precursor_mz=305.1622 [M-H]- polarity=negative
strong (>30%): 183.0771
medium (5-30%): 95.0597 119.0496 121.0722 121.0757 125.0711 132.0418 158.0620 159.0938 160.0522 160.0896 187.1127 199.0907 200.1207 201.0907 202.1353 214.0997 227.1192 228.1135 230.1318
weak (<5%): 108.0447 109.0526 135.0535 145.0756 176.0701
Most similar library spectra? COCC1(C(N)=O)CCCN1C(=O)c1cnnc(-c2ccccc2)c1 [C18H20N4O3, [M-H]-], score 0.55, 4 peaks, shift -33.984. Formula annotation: C15H22N4O3. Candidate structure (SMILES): CCc1nnc(C)cc1C(=O)N1CCCC1(COC)C(N)=O. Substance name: 1-(3-ethyl-6-methylpyridazine-4-carbonyl)-2-(methoxymethyl)pyrrolidine-2-carboxamide. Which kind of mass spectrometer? Bruker timsTOF Pro 2. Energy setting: 40 eV. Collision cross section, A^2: 180.5.
